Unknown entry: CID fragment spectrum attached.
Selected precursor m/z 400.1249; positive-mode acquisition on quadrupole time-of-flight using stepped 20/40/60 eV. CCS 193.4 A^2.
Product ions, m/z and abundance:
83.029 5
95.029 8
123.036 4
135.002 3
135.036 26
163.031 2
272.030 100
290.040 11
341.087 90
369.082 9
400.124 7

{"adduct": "[M+H]+", "formula": "C19H18FN5O2S", "smiles": "CNC(=O)C1CCCN1C(=O)c1nc(-c2cccs2)n(-c2ccc(F)cc2)n1", "name": "(2S)-1-[1-(4-fluorophenyl)-5-(thiophen-2-yl)-1H-1,2,4-triazole-3-carbonyl]-N-methylpyrrolidine-2-carboxamide"}
